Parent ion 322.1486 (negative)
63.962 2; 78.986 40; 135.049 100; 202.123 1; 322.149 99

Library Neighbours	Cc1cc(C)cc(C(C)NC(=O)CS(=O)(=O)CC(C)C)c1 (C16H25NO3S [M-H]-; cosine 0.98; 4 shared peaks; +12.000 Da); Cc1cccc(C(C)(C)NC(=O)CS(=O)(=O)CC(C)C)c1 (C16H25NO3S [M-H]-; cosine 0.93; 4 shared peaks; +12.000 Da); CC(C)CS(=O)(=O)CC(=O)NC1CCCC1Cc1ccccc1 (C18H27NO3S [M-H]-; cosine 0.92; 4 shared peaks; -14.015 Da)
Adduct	[M-H]-
Formula	C17H25NO3S
Precursor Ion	C17H24NO3S-
Fragments	135.049 C5H11O2S-; 78.986 CH3O2S-
Smiles	CC(C)CS(=O)(=O)CC(=O)NC1CCCCc2ccccc21
Instrument	Bruker timsTOF Pro 2
Collision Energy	20 eV
Ccs	179.1
